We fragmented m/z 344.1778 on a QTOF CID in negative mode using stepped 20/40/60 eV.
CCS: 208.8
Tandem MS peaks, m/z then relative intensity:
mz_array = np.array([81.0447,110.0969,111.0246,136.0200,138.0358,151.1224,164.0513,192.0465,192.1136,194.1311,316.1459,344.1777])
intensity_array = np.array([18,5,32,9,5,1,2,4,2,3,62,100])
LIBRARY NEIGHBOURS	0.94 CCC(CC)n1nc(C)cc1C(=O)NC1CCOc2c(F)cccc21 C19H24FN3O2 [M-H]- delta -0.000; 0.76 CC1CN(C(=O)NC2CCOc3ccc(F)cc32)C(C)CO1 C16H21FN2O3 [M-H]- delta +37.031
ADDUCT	[M-H]-
CANDIDATE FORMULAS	C19H24FN3O2 (-0.5 ppm), C12H24FN9S (-2.5 ppm), C14H24F5N3O (+3.3 ppm), C12H29F2N5S2 (+5.3 ppm), C19H27N3OS (-7.0 ppm); 37 CHNOPSFCl formulas within 10 ppm
FORMULA	C19H24FN3O2
GROUPS	amide; benzene ring; pyrazole; aryl fluoride
SMILES	CCC(CC)n1nc(C)cc1C(=O)NC1CCOc2ccc(F)cc21
